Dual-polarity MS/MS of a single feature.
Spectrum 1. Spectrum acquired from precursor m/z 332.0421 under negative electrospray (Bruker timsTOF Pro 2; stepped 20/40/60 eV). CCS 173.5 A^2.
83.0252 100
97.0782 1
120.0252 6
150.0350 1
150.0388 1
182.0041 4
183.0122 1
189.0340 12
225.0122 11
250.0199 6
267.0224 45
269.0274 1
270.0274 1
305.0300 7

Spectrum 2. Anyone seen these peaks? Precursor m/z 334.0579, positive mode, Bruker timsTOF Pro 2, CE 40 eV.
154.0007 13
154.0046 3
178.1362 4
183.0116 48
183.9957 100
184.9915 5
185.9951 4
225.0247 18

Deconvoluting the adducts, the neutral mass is 333.0494 from 332.0421 as [M-H]-, 333.0506 from 334.0579 as [M+H]+.
{"formula": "C13H11ClF3N3O2", "fragments": "from the [M-H]- precursor, 267.0224 C11H7ClFN3O2-; 120.0252 C7H3FN-; 83.0252 C3H3N2O-", "smiles": "Cc1nc(C(NC(=O)C(C)(F)F)c2ccc(Cl)c(F)c2)no1", "name": "N-[(4-chloro-3-fluorophenyl)(5-methyl-1,2,4-oxadiazol-3-yl)methyl]-2,2-difluoropropanamide"}
